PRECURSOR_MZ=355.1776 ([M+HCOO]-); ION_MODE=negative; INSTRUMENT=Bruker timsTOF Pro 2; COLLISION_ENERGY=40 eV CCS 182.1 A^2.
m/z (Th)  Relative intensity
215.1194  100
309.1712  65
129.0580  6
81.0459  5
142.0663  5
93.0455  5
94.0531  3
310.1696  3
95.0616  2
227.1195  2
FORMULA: C18H22N4O
NAME: 3-({4-[(3-methyl-1H-pyrazol-4-yl)methyl]morpholin-3-yl}methyl)-1H-indole
SMILES: Cc1n[nH]cc1CN1CCOCC1Cc1c[nH]c2ccccc12
